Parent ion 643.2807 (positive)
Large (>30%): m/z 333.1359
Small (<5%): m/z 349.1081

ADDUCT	[2M+Na]+
FORMULA	C14H22N4O2S
PRECURSOR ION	C28H44N8NaO4S2+
INSTRUMENT	Bruker timsTOF Pro 2
COLLISION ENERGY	40 eV
CCS	249.0
